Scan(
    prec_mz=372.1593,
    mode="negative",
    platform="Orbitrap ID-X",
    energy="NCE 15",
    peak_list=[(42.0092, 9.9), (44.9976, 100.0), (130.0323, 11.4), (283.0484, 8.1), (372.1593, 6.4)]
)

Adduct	[M+Cl]-
Neutral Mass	337.1903
Candidate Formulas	C19H23N5O (-1.1 ppm), C14H23F4N5 (+2.8 ppm), C18H27NO5 (+2.9 ppm), C16H32FNOS2 (-3.1 ppm), C16H29F2NO2S (+3.5 ppm); 11 CHNOPSFCl formulas within 5 ppm
Formula	C19H23N5O
Groups	amide, benzene ring, pyrimidine
Name	N-BUTYL-2-{5,7-DIMETHYL-2-PHENYL-[1,2,4]TRIAZOLO[1,5-A]PYRIMIDIN-6-YL}ACETAMIDE
Smiles	CCCCNC(=O)Cc1c(C)nc2nc(-c3ccccc3)nn2c1C
